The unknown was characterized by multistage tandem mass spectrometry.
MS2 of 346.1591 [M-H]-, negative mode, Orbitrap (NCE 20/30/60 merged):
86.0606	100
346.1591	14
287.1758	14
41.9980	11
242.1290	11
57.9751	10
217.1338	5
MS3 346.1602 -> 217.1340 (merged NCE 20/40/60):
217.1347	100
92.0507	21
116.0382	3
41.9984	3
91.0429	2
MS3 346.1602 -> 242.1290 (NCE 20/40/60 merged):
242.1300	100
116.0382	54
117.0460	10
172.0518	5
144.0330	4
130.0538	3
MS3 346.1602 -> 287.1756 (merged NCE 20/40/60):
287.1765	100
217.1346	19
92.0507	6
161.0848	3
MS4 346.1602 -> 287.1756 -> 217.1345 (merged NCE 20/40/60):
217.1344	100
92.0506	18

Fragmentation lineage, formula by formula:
C18H24N3O2S- -(C5H7NOS)-> C13H17N2O-
C18H24N3O2S- -(CHNS)-> C17H23N2O2- -(C4H6O)-> C13H17N2O-
Formula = C18H25N3O2S
Smiles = CC(C)C(=O)NC(=S)Nc1ccc(C(=O)N2CCCCCC2)cc1
